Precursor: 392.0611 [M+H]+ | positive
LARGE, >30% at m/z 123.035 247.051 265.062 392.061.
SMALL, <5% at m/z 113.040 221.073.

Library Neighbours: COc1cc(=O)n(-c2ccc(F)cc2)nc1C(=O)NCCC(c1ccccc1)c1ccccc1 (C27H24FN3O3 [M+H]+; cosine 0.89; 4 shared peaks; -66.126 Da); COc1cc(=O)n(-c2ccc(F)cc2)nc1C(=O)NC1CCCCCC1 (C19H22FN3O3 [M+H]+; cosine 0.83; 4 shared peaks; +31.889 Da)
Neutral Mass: 391.0535
Candidate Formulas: C18H12ClF2N3O3 (+0.8 ppm), C12H15F5N3O2PS (-1.2 ppm), C13H10ClN9O4 (-1.5 ppm), C23H15Cl2NO (+1.9 ppm), C8H18ClF3N3O7P (+3.9 ppm); 92 CHNOPSFCl formulas within 5 ppm
Formula: C18H12ClF2N3O3
Rdbe: 13
Smiles: COc1cc(=O)n(-c2ccc(F)cc2)nc1C(=O)Nc1ccc(F)c(Cl)c1
Instrument: Orbitrap ID-X
Collision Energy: 30% (normalized)
